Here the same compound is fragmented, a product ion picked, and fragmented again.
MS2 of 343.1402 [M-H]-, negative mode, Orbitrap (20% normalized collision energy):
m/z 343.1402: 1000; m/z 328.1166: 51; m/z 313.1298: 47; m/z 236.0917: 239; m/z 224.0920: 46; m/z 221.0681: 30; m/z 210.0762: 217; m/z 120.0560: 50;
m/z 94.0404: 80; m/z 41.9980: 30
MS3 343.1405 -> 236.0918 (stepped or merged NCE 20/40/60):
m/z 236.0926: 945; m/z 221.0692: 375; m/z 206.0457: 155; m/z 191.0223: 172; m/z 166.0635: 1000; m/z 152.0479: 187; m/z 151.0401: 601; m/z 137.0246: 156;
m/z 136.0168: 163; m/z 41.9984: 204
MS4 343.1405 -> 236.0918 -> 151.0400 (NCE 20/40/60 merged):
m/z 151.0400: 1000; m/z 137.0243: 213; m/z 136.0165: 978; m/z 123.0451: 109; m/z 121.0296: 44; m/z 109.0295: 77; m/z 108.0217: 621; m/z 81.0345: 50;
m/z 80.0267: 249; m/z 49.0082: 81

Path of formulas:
C17H19N4O4- -(C5H5N3)-> C12H14NO4- -(C4H7NO)-> C8H7O3-
Q: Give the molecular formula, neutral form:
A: C17H20N4O4
Q: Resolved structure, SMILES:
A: COc1cc(C(=O)NC2CN(c3cnccn3)C2)cc(OC)c1OC
